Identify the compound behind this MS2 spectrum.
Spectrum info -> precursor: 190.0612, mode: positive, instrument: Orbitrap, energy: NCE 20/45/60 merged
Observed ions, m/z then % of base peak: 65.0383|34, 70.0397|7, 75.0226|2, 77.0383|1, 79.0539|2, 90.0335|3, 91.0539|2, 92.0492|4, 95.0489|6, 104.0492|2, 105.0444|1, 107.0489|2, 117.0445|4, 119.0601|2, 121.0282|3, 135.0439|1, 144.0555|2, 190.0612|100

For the [M+H]+ case the neutral comes to 190.0612 - 1.0073 = 189.0539 Da.
There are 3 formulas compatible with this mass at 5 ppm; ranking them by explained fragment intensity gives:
C9H7N3O2 +0.5 ppm, 100%
C4H10F3N3S -4.4 ppm, 53%
C6H11ClF3N +3.8 ppm, 0%
Note: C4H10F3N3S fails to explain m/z 95.0489, but C9H7N3O2 accounts for it as C6H7O+.
The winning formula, C9H7N3O2, shows a +0.5 ppm deviation and RDBE 8.
Can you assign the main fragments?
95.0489 C6H7O+, loss of C3HN3O
70.0397 C2H4N3+, loss of C7H4O2
Substructures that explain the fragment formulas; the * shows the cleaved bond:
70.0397 *n1cncn1
We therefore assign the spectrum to O=C(O)c1cccc(-n2cncn2)c1, a compound of formula C9H7N3O2.
Closely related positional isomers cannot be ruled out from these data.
